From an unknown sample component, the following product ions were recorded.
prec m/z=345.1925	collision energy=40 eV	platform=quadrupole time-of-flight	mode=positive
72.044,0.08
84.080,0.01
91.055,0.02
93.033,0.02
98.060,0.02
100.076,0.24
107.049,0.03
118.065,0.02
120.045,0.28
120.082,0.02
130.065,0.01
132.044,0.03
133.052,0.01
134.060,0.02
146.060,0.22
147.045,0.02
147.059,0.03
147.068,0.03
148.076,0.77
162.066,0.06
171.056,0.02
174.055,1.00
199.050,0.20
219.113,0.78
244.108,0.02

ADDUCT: [M+H]+
FORMULA: C18H24N4O3
GROUPS: amide; aniline nitrogen; benzene ring
SMILES: CN(C)C(=O)C1CN(Cc2noc(C(C)(C)C)n2)c2ccccc2O1
